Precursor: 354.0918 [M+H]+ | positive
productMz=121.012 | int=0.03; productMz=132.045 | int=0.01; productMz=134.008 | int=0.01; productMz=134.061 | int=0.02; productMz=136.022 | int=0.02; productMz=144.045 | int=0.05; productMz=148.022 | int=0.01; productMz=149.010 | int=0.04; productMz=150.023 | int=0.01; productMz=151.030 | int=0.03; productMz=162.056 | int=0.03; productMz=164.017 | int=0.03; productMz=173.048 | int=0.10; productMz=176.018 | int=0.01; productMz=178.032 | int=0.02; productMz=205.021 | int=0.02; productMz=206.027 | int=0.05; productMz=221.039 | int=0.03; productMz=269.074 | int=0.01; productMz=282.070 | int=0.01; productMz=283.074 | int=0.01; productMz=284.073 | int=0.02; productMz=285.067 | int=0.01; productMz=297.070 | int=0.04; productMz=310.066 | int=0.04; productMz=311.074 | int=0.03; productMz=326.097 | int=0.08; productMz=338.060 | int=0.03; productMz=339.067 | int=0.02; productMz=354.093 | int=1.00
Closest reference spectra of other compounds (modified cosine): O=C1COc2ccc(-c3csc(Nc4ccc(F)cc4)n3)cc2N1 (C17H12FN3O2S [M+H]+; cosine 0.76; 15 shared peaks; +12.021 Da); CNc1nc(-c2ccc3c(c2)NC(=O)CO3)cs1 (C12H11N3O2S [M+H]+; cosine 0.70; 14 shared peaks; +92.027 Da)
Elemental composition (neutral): C18H15N3O3S
Formula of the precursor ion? C18H16N3O3S+
Annotate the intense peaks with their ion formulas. 326.097 C17H16N3O2S+, 310.066 C16H12N3O2S+, 297.070 C16H13N2O2S+
Identify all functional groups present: lactam; methoxy; aniline nitrogen; benzene ring; thiazole
Structure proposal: COc1cccc(Nc2nc(-c3ccc4c(c3)NC(=O)CO4)cs2)c1
Instrument: Bruker timsTOF Pro 2
Energy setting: stepped 20/40/60 eV
CCS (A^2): 187.9
